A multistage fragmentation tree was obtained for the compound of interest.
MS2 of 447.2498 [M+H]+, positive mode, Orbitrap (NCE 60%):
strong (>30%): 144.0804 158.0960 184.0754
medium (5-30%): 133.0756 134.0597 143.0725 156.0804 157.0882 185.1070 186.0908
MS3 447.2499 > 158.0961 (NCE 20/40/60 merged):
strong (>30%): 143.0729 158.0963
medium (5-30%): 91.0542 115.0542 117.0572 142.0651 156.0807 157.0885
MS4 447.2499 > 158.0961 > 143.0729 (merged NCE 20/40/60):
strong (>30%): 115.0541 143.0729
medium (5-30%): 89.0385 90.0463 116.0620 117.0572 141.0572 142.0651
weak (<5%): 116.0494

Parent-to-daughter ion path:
C25H31N6O2+ -(C14H19N5O2)-> C11H12N+ -(CH3)-> C10H9N+
Formula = C25H30N6O2
Smiles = Cc1cc(C(=O)NC(C)C)ccc1NC(=O)c1nnn(-c2cccc3c2CCN(C)C3)c1C
